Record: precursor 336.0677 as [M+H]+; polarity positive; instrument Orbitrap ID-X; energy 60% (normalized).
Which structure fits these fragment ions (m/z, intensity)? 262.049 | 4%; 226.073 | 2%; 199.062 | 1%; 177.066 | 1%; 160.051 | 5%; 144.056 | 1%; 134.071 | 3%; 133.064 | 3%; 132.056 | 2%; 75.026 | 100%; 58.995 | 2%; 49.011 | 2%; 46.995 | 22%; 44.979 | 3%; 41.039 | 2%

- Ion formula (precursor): C14H15ClN5OS+
- Provide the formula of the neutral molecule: C14H14ClN5OS
- How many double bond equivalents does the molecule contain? 10
- Output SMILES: C(CNc1cnn(-c2nc3ccccc3[nH]2)c(=O)c1Cl)SC
